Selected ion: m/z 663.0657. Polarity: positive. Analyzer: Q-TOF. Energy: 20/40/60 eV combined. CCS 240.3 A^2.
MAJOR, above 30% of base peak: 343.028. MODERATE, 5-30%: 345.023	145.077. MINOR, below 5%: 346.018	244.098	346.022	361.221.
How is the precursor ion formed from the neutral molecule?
[2M+Na]+
Which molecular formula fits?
C15H13ClN2O2S
Calc. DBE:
10
